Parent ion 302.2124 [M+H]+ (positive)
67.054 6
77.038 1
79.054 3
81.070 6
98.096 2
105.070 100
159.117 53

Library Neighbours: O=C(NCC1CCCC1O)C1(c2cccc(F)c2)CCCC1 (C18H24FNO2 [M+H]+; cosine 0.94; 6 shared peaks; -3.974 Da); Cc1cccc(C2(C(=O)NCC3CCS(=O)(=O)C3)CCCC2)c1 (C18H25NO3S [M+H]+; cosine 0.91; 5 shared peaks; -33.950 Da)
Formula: C19H27NO2
Precursor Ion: C19H28NO2+
Fragments: 159.117 C12H15+; 105.070 C8H9+; 67.054 C5H7+
Rdbe: 7
Groups: amide; alcohol; benzene ring
Smiles: Cc1cccc(C2(C(=O)NC3CCC(CO)C3)CCCC2)c1
Instrument: Bruker timsTOF Pro 2
Collision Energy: 40 eV
Ccs: 173.8
